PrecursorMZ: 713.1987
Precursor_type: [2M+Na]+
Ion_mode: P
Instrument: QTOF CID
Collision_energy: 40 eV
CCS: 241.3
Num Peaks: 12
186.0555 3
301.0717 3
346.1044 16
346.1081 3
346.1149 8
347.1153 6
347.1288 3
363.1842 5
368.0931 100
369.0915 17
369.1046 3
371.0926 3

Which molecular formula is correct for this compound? C18H19NO4S
Major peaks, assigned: 368.0931 C18H19NNaO4S+
Identify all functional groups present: amide, sulfone, benzene ring
Inferred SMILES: c1cccc2c1CC(C(=O)Nc1ccc(S(=O)(=O)CC)cc1)CO2
